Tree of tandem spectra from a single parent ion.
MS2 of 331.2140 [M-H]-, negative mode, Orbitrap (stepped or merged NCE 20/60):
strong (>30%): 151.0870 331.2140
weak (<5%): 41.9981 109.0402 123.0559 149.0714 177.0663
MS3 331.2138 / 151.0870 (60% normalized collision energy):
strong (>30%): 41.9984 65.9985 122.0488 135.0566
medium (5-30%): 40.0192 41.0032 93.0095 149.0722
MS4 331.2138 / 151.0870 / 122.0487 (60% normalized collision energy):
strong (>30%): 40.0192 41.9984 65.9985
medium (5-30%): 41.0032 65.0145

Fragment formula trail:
C18H27N4O2-, minus C10H16N2O gives C8H11N2O-, minus C2H5 gives C6H6N2O-
Which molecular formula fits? C18H28N4O2. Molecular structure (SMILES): Cc1nc(C(C)C)[nH]c(=O)c1C(=O)NC1C2CCCC1CC(N)C2.
